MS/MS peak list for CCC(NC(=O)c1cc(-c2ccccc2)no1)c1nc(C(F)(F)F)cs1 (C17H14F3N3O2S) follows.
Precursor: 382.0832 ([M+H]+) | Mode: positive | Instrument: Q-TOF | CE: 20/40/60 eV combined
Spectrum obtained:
ProductMz	norm. int.
77.0392	0.03
86.9703	0.02
106.9765	0.09
116.0498	0.02
144.0448	0.12
154.0125	0.04
165.9935	0.11
174.0188	0.57
189.0663	0.10
194.0254	1.00
382.0837	0.07
Ion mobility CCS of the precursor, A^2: 189.1
